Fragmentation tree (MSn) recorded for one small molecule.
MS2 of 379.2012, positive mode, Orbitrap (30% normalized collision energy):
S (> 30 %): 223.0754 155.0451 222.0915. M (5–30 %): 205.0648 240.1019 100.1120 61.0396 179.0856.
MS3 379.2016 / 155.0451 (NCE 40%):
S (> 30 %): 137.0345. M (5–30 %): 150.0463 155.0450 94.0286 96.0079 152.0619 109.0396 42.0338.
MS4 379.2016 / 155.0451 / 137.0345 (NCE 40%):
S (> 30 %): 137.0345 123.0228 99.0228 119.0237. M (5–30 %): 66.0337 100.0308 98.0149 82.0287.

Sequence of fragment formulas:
C23H27N2O3+, minus C17H20 gives C6H7N2O3+, minus H2O gives C6H5N2O2+
adduct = [M+H]+
formula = C23H26N2O3
smiles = CC1=C(C(=O)OC2CCCCCC2)C(c2cccc3ccccc23)NC(=O)N1
